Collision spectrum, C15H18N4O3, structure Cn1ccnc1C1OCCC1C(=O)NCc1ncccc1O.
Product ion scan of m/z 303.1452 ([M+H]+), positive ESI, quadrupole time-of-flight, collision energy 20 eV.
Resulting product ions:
STRONG [30-100%]: 153.1029 [C8H13N2O+],179.0822 [C9H11N2O2+],303.1459 [C15H19N4O3+]
MEDIUM [5-30%]: 285.1355 [C15H17N4O2+]
WEAK [0-5%]: 151.0506 [C7H7N2O2+],221.0930 [C11H13N2O3+]
CCS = 171.1
